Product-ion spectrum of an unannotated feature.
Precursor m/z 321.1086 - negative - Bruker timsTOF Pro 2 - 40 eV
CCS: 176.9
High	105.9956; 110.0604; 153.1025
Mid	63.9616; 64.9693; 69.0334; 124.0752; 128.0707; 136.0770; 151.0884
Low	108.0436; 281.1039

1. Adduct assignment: [M-H]-
2. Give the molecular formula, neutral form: C13H20F2N2O3S
3. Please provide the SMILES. Cc1noc(C)c1CC(C)NS(=O)(=O)CC1CCC1(F)F
